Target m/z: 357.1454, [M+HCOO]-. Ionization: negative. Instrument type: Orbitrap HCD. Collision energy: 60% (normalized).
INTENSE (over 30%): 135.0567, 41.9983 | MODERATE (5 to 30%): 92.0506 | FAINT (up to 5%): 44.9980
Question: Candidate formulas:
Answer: C18H20N2O3 (-0.6 ppm), C11H20N8OS (-2.8 ppm), C11H17FN8O2 (+4.3 ppm); 18 CHNOPSFCl formulas within 5 ppm
Question: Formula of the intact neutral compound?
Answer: C18H20N2O3
Question: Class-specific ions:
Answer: 41.9983 = cyanate
Question: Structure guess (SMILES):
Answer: Cc1ncc(C(=O)O)cc1C(=O)NCc1ccc(C(C)C)cc1
